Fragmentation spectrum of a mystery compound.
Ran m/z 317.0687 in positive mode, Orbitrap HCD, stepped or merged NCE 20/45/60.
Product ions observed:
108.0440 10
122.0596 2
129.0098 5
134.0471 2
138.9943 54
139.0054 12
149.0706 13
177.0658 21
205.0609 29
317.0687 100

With [M+H]+ as the ion type, we get M = 317.0687 - 1.0073 = 316.0614.
Candidate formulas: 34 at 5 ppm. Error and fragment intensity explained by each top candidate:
C16H13ClN2O3 -0.1 ppm, 100%
C15H13N2O4P +0.4 ppm, 100%
C9H13ClN8OS -2.3 ppm, 100%
C10H8N10OS +3.5 ppm, 100%
Candidates C16H13ClN2O3 and C15H13N2O4P share identical fragment coverage; final call C16H13ClN2O3 (-0.1 ppm, RDBE 11).
What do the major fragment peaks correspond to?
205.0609 C10H9N2O3+, loss of C6H5Cl
177.0658 C9H9N2O2+, loss of C7H5ClO
149.0706 C8H9N2O+, loss of C8H5ClO2
138.9943 C7H4ClO+, loss of C9H10N2O2
Bond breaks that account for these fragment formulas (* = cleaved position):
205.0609 *C(=O)c1oc2nc(OC)cc(C)c2c1N
177.0658 *c1oc2nc(OC)cc(C)c2c1N
149.0706 *c1cc(C)c2c(N)c(*)oc2n1
138.9943 *C(=O)c1ccc(Cl)cc1
The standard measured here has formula C16H13ClN2O3 and structure c1(N)c(C(=O)c2ccc(Cl)cc2)oc2nc(OC)cc(C)c12.
